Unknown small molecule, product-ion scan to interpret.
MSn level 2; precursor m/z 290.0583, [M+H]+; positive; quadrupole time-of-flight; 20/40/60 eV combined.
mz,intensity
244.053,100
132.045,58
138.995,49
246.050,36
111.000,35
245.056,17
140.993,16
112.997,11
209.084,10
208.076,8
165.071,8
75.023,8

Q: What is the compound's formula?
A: C15H12ClNO3
Q: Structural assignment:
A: O=C(O)Cc1cccc(NC(=O)c2ccccc2Cl)c1
